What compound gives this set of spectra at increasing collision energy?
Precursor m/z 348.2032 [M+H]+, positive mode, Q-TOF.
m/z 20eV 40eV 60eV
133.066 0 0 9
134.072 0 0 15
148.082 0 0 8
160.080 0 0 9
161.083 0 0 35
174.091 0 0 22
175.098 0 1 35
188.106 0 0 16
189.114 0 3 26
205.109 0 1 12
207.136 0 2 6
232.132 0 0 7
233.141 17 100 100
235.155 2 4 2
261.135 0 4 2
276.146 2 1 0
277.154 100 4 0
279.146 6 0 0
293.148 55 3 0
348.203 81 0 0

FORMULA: C17H25N5O3
SMILES: C=CC(C)ONC(=O)N1CCc2nnc(N3CCCOCC3)cc2C1
